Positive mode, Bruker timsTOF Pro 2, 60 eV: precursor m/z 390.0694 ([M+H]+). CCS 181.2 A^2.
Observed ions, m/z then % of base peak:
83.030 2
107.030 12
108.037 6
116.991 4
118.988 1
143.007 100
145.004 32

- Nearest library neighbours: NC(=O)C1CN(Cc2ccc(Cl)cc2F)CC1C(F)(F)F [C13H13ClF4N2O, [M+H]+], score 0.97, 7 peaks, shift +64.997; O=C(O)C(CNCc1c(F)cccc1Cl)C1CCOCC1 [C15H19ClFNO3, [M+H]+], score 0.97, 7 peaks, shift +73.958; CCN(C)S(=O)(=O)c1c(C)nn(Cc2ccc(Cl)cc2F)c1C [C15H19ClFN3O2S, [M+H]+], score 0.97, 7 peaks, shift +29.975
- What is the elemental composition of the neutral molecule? C15H17ClFN3O4S
- Fragmentation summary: 108.037 C7H5F+, 107.030 C7H4F+
- Structural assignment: Cc1noc(C2CCC(CNS(=O)(=O)Cc3ccc(F)c(Cl)c3)O2)n1
